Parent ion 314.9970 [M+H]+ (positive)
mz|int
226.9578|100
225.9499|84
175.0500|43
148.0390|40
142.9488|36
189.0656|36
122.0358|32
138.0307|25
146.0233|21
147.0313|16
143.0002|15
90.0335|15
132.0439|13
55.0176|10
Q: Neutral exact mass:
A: 313.9902
Q: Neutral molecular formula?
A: C11H11BrN2O4
Q: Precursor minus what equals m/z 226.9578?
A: C3H6NO2
Q: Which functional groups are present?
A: amide; alcohol; benzene ring; aryl bromide
Q: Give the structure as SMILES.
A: CC(O)C(=O)NN=Cc1cc2c(cc1Br)OCO2
Q: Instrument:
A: Orbitrap ID-X
Q: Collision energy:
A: NCE 60%
